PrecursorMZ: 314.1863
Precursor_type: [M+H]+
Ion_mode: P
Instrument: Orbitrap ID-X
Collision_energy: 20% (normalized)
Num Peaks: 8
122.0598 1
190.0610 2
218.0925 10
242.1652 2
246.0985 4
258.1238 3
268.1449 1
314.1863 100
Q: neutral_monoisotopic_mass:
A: 313.1790
Q: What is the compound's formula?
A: C18H23N3O2
Q: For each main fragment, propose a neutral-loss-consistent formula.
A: 218.0925 C11H12N3O2+
Q: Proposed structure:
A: c1ccc2nc(C(=O)OCC)c(NC3CCC(C)CC3)nc2c1
